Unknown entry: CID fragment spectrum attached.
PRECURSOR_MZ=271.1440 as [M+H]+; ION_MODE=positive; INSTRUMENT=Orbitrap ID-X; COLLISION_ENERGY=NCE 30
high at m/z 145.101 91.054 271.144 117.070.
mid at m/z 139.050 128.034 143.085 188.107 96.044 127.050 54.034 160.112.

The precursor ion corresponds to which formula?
C16H19N2O2+
Main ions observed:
188.107 C12H14NO+; 145.101 C11H13+; 143.085 C11H11+; 139.050 C6H7N2O2+; 127.050 C5H7N2O2+; 117.070 C9H9+; 96.044 C5H6NO+; 91.054 C7H7+
Seeing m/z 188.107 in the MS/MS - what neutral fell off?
C4H5NO
Give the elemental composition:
C16H18N2O2
Rings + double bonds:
9
Enter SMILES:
Cc1cc(C(=O)N2CCC(Cc3ccccc3)C2)no1
